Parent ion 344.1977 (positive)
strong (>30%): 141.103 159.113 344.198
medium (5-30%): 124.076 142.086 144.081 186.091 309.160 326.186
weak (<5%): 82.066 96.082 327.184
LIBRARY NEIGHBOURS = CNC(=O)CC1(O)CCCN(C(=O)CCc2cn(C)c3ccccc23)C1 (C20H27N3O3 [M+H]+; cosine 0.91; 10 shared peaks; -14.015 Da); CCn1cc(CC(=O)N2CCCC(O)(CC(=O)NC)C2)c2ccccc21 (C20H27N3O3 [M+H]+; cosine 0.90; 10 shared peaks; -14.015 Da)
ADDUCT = [M+H]+
FORMULA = C19H25N3O3
FRAGMENTS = 326.186 C19H24N3O2+; 309.160 C19H21N2O2+; 159.113 C7H15N2O2+; 144.081 C10H10N+; 141.103 C7H13N2O+
NAME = 2-{3-hydroxy-1-[3-(7-methyl-1H-indol-3-yl)propanoyl]piperidin-3-yl}acetamide
SMILES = Cc1cccc2c(CCC(=O)N3CCCC(O)(CC(N)=O)C3)c[nH]c12
INSTRUMENT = Bruker timsTOF Pro 2
COLLISION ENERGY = 20 eV
CCS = 171.6
